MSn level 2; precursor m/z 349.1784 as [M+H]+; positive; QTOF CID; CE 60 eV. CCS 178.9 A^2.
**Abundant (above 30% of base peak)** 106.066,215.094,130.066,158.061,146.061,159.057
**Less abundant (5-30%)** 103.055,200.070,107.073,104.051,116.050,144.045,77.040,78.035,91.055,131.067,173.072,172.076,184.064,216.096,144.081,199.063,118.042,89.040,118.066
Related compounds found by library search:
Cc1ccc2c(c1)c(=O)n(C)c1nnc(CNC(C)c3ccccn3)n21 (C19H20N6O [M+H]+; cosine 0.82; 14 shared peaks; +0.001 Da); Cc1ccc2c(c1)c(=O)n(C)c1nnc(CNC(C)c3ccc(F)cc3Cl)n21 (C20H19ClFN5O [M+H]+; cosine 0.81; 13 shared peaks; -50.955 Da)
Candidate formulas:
C17H25N4O2P (-1.1 ppm), C19H20N6O (+3.6 ppm), C9H26F2N8S2 (+6.1 ppm); 51 CHNOPSFCl formulas within 10 ppm
Which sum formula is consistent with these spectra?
C19H20N6O
Structure, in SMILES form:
c1ccncc1C(C)NCc1nnc2n(C)c(=O)c3cc(C)ccc3n12
